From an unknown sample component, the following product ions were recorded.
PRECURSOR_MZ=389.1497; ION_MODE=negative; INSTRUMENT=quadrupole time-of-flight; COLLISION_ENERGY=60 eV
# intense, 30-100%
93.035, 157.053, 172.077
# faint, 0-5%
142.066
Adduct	[M-H]-
Formula	C23H22N2O4
Name	N-[1-(1-methyl-2-oxo-2,3-dihydro-1H-indol-5-yl)ethyl]-3-(phenoxymethyl)furan-2-carboxamide
Smiles	CC(NC(=O)c1occc1COc1ccccc1)c1ccc2c(c1)CC(=O)N2C
